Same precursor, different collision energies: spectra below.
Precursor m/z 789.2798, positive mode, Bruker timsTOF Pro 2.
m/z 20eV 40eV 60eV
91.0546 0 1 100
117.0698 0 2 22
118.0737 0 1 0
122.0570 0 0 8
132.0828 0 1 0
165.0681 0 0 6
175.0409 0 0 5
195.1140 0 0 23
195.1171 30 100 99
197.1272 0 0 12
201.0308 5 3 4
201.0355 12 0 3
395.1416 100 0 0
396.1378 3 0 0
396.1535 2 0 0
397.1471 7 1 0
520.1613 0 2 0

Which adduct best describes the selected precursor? [2M+H]+
Which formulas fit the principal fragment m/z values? 195.1171 C15H15+; 117.0698 C9H9+
Elemental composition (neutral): C22H22N2O3S
Any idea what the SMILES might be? CC(CNS(=O)(=O)c1ccc(C(N)=O)cc1)(c1ccccc1)c1ccccc1
Compound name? 4-[(2,2-diphenylpropyl)sulfamoyl]benzamide
